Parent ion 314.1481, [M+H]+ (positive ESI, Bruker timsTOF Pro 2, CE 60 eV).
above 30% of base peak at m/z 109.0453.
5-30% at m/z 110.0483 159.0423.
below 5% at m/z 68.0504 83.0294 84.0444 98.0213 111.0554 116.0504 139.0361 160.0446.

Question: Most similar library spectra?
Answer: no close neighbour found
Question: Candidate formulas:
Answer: C10H16FN9O2 (-0.9 ppm), C15H18F3N3O (+2.0 ppm), C14H23ClF3NO (-3.8 ppm), C12H27NO4S2 (+8.5 ppm), C15H24ClN3S (+9.2 ppm); 34 CHNOPSFCl formulas within 10 ppm
Question: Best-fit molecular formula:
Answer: C15H18F3N3O
Question: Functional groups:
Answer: nitrile; urea; benzene ring; trifluoromethyl
Question: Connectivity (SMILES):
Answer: c1cccc(C(NC(=O)N(CC)CC(C)C#N)C(F)(F)F)c1
